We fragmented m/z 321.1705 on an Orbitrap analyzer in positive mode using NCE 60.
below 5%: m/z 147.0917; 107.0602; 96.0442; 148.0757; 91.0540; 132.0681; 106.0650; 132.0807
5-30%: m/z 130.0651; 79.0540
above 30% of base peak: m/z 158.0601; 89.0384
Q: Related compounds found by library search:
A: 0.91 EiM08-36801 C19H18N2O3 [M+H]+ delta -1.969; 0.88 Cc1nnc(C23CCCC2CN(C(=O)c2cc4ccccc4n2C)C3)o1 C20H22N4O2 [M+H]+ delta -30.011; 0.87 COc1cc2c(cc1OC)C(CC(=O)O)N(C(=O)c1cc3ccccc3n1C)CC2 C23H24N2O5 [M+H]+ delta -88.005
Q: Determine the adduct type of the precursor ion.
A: [M+H]+
Q: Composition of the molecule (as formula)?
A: C19H20N4O
Q: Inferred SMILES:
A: Cn1c(C(=O)NC2CCN(c3ccccn3)C2)cc2ccccc21
